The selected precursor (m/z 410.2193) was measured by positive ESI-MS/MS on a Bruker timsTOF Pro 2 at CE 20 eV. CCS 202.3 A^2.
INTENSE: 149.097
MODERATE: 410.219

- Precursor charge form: [M+H]+
- Which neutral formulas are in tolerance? C22H27N5O3 (+1.5 ppm), C17H36ClN5S2 (+4.8 ppm), C22H30ClF2N3 (+5.8 ppm), C21H32ClF4N (-9.6 ppm); 64 CHNOPSFCl formulas within 10 ppm
- Empirical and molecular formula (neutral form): C22H27N5O3
- Index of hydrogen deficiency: 12
- Deduced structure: COc1c(C)cc(CN2CCC(OC)(c3nc(-c4cnccn4)no3)CC2)cc1C
